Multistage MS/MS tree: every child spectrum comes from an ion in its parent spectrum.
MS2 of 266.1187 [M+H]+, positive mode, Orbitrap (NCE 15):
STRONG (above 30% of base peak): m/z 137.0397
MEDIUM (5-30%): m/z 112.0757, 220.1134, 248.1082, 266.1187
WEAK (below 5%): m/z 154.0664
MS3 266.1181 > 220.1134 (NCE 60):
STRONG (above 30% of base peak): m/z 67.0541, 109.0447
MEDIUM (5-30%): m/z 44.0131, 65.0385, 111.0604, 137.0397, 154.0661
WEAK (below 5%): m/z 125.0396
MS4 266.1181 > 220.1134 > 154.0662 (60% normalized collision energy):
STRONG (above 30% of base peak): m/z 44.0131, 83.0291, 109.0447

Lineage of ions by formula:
C14H17FNO3+ -(CH2O2)-> C13H15FNO+ -(C5H6)-> C8H9FNO+
Candidate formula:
C14H16FNO3
What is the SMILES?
N(C(=O)c1cc(F)ccc1C)C1CCC(C(=O)O)C1
